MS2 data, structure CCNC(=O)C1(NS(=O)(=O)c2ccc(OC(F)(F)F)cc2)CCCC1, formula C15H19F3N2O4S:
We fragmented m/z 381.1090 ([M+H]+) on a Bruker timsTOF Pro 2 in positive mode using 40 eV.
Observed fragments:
strong (>30%): 140.1076 161.0217 189.0279 224.9831 308.0565
medium (5-30%): 72.0447 84.0811 95.0297 95.0498 177.0167 208.9884 223.9991 226.9795
weak (<5%): 112.1131 242.0090 310.0550
Collision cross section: 181.4
